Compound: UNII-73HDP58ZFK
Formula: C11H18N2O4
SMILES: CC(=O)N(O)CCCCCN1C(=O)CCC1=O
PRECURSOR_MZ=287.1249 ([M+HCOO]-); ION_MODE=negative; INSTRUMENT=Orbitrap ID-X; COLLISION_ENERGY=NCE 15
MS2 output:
44.9978 : 100
241.1182 : 10
